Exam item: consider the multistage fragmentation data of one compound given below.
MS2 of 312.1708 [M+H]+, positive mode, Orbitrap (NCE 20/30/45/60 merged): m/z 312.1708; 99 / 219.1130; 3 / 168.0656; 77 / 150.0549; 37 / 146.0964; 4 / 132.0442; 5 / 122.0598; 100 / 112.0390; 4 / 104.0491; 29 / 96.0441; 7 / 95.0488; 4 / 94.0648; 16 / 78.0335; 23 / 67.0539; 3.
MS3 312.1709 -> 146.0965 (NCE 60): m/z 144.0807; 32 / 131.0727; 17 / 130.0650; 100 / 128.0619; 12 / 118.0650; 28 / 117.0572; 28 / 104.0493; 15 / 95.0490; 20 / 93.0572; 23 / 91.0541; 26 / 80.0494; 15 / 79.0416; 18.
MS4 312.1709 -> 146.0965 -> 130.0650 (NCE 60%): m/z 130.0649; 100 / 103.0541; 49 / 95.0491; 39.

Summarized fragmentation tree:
C18H22N3O2+ -(C8H10N2O2)-> C10H12N+ -(CH4)-> C9H8N+
Formula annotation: C18H21N3O2. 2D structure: C1CC(Cc2ccncc2)CN1C(=O)c1ncccc1OCC.
